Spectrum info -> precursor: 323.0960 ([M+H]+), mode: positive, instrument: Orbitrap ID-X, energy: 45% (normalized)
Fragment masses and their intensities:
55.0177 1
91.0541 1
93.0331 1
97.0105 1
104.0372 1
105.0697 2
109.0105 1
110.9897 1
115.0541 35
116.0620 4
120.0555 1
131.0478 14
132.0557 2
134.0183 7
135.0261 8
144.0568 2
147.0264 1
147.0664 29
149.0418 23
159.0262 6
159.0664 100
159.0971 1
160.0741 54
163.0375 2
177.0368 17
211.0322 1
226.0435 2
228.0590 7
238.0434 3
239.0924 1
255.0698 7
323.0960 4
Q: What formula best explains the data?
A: C17H14N4OS
Q: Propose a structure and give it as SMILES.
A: c1coc(C(CNc2ncnc3ncccc23)c2ccsc2)c1
